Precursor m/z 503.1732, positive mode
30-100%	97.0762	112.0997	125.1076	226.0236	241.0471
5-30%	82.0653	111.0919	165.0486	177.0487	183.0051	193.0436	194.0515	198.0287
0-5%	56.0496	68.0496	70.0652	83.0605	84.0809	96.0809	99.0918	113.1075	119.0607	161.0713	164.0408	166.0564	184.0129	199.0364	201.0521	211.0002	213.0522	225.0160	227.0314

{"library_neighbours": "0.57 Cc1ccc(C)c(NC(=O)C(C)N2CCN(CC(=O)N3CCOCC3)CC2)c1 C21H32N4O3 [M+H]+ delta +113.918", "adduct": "[M+H]+", "formula": "C23H30N6OS3", "precursor_ion": "C23H31N6OS3+", "fragments": "241.0471 C10H13N2OS2+, 193.0436 C9H9N2OS+, 183.0051 C7H7N2S2+, 177.0487 C9H9N2S+, 125.1076 C7H13N2+, 112.0997 C6H12N2+, 97.0762 C5H9N2+, 82.0653 C5H8N+", "class": "Organic acids and derivatives > Carboxylic acids and derivatives > Amino acids, peptides, and analogues", "smiles": "C1CN(CC(=O)Nc2c(SC)cc(C)nc2SC)CCN1CCSc1nc2ccccc2[nH]1", "instrument": "Orbitrap ID-X", "collision_energy": "60% (normalized)"}
